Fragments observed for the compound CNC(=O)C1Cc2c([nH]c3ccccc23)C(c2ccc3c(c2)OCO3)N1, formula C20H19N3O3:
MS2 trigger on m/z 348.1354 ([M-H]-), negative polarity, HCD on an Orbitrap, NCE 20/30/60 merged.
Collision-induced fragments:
263.083 <1.000> [C16H11N2O2-]  116.050 <0.892> [C8H6N-]  348.136 <0.780>  232.076 <0.200> [C16H10NO-]  262.087 <0.179> [C17H12NO2-]  201.103 <0.132> [C12H13N2O-]  141.045 <0.132> [C9H5N2-]  278.093 <0.107>  160.051 <0.102>  72.045 <0.080> [C3H6NO-]  116.014 <0.055> [C7H2NO-]  226.099 <0.055> [C13H12N3O-]  233.084 <0.042> [C16H11NO-]
